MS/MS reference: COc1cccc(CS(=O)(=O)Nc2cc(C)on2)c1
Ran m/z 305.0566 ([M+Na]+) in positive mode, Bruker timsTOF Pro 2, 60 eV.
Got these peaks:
65.0389; 6 | 77.0373; 4 | 77.0402; 6 | 77.0428; 4 | 78.0462; 40 | 91.0549; 100 | 103.0564; 5 | 106.0417; 11 | 121.0664; 30 | 165.0675; 6
182.0776; 4
